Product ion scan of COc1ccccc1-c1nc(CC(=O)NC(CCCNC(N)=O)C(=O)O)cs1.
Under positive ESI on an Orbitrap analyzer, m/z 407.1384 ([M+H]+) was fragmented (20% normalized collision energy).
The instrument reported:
mz_array = [204.048,231.059,232.043,250.053,346.122,364.132,390.112,407.139];
intensity_array = [9,7,30,25,35,11,100,43];
annotation = ["C11H10NOS+","C12H11N2OS+","C12H10NO2S+","","C17H20N3O3S+","C17H22N3O4S+","C18H20N3O5S+","C18H23N4O5S+"]
